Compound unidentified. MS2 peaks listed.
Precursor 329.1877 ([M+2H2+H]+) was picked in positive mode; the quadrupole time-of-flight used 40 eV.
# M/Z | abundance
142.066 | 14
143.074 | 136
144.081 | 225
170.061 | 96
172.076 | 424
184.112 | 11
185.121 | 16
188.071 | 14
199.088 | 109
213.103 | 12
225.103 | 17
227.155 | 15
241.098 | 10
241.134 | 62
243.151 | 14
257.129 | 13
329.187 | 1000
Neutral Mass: 324.1508
Precursor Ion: C16H29N2O3S+
Formula: C16H24N2O3S
Rdbe: 6
Groups: methoxy, sulfonamide, benzene ring, pyrrolidine
Smiles: COc1ccccc1CC1CCCN1S(=O)(=O)N1CCCC1
Name: 2-[(2-methoxyphenyl)methyl]-1-(pyrrolidine-1-sulfonyl)pyrrolidine
